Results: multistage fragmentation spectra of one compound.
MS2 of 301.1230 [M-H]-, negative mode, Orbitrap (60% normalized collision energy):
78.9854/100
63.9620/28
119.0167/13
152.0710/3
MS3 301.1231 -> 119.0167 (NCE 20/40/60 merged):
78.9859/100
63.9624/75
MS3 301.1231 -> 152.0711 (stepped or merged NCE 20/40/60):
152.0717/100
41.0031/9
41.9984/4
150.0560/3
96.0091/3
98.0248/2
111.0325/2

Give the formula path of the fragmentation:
C13H21N2O4S- -(C9H14N2O2)-> C4H7O2S-
C13H21N2O4S- -(C5H11NO2S)-> C8H10NO2-
Q: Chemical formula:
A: C13H22N2O4S
Q: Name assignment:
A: 1-acetyl-N-[(1-methanesulfonylcyclopropyl)methyl]piperidine-2-carboxamide
Q: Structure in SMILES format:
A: C1CCN(C(C)=O)C(C(=O)NCC2(S(C)(=O)=O)CC2)C1
